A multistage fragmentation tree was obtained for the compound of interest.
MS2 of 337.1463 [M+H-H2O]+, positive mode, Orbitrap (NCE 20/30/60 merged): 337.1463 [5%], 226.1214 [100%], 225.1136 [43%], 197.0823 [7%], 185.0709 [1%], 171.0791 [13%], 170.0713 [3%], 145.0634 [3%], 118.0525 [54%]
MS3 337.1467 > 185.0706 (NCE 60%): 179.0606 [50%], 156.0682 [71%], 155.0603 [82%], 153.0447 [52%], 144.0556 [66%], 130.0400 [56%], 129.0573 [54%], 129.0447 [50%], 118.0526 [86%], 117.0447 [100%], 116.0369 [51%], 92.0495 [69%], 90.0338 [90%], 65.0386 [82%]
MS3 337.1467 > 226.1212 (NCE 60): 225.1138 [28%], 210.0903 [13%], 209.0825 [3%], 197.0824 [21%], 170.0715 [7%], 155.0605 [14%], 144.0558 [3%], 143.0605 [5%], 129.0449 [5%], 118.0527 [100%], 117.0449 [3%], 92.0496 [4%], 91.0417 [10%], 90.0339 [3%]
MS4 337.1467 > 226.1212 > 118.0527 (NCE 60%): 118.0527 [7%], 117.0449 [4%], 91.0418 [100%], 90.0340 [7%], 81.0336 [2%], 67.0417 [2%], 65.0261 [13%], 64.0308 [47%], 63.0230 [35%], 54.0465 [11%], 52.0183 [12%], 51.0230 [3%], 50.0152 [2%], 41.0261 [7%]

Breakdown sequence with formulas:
C19H18FN4O+ -(C6H4FO)-> C13H14N4+
Question: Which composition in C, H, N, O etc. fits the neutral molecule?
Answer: C19H19FN4O2
Question: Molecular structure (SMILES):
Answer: c1(F)ccccc1OC(C)C(=O)Nc1ccccc1-c1n[nH]c(CC)n1
Question: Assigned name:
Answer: N-[2-(3-ethyl-1H-1,2,4-triazol-5-yl)phenyl]-2-(2-fluorophenoxy)propanamide
